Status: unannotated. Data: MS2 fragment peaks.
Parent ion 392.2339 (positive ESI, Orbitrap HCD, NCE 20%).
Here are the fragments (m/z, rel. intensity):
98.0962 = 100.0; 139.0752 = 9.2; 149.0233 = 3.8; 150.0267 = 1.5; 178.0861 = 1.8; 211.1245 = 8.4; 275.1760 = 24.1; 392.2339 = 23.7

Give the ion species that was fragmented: [M+H]+. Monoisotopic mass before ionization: 391.2260. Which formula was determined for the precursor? C24H30N3O2+. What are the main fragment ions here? 275.1760 C16H23N2O2+, 211.1245 C14H15N2+. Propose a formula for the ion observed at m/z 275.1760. C16H23N2O2+. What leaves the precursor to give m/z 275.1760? C8H7N. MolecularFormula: C24H29N3O2. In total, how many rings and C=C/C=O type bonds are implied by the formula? 12. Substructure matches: amide, methoxy, tertiary amine, benzene ring, indole, piperidine. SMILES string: COc1ccc(C(CNC(=O)C2CCCCN2C)c2c[nH]c3ccccc23)cc1.
